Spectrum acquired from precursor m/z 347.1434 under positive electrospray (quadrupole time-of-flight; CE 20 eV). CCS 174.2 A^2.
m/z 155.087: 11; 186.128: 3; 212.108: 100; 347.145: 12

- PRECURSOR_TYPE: [M+H]+
- Give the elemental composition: C18H22N2O3S
- Fragment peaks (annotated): 212.108 C14H14NO+, 155.087 C12H11+
- How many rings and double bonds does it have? 9
- Which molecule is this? 3-(1,1-dioxo-1lambda6-thiolan-3-yl)-1-methyl-1-[2-(naphthalen-1-yl)ethyl]urea
- Translate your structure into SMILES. CN(CCc1cccc2ccccc12)C(=O)NC1CCS(=O)(=O)C1
